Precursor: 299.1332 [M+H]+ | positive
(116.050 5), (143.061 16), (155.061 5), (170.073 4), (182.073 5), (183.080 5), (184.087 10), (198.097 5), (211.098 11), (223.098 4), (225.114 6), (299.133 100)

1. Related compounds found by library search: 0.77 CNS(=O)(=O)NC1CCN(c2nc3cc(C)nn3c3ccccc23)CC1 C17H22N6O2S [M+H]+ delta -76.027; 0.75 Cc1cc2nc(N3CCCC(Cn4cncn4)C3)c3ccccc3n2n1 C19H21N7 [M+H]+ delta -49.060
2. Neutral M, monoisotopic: 298.1252
3. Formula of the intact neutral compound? C16H18N4S
4. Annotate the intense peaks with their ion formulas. 225.114 C13H13N4+; 211.098 C12H11N4+; 184.087 C11H10N3+; 183.080 C11H9N3+; 182.073 C11H8N3+
5. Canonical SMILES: n1c(C)cc2nc(N3CCCSCC3)c3ccccc3n12
6. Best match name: 4-{2-methylpyrazolo[1,5-a]quinazolin-5-yl}-1,4-thiazepane
7. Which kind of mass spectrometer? Bruker timsTOF Pro 2
8. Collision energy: 20/40/60 eV combined
9. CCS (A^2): 169.2
